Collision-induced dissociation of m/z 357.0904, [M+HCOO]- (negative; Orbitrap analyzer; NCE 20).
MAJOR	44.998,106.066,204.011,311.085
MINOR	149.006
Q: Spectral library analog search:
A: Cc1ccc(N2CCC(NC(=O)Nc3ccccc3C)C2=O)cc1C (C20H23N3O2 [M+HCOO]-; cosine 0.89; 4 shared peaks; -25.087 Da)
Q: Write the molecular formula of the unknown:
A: C17H16N2O2S
Q: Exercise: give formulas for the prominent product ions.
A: 311.085 C17H15N2O2S-, 204.011 C10H6NO2S-, 149.006 C8H5OS-, 106.066 C7H8N-
Q: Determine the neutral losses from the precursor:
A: CH2O2 (formic acid from the adduct) to 311.085
Q: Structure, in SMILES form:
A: Cc1ccccc1NC(=O)NCc1cc(-c2ccoc2)cs1
